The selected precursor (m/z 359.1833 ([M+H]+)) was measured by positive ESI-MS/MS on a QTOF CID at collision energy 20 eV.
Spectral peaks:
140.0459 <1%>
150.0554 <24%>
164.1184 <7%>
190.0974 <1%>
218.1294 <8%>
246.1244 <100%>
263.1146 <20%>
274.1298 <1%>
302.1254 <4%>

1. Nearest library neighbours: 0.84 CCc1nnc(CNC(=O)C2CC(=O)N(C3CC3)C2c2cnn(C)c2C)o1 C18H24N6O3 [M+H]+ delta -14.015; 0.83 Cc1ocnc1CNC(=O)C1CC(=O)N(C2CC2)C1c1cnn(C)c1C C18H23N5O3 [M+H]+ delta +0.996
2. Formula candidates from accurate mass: C12H25F3N6OS (-0.7 ppm), C17H22N6O3 (+1.9 ppm), C11H23N10O2P (+4.8 ppm), C13H28ClFN4O4 (-6.4 ppm), C12H28F2N6S2 (-6.9 ppm); 62 CHNOPSFCl formulas within 10 ppm
3. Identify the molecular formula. C17H22N6O3
4. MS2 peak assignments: 302.1254 C14H16N5O3+, 263.1146 C12H15N4O3+, 246.1244 C13H16N3O2+, 218.1294 C12H16N3O+, 164.1184 C9H14N3+, 150.0554 C8H8NO2+
5. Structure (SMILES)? Cc1c(C2C(C(=O)N(C)Cc3ncon3)CC(=O)N2C2CC2)cnn1C
